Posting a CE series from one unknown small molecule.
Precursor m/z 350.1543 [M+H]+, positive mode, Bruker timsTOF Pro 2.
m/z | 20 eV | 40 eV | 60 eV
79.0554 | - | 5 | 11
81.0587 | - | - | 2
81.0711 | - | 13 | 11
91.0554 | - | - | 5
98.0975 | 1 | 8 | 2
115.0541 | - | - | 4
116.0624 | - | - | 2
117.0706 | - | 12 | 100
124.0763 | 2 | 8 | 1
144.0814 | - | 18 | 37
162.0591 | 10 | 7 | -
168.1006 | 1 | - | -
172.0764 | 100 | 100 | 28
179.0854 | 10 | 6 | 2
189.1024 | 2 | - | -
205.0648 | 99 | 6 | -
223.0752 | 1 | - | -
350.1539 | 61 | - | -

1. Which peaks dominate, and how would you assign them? 172.0764 C11H10NO+, 144.0814 C10H10N+, 81.0711 C6H9+, 79.0554 C6H7+
2. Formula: C17H23N3O3S
3. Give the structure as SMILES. Cc1cc(C)c2cc(C(=O)N3CCCC(CS(N)(=O)=O)C3)[nH]c2c1
4. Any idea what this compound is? [1-(4,6-dimethyl-1H-indole-2-carbonyl)piperidin-3-yl]methanesulfonamide
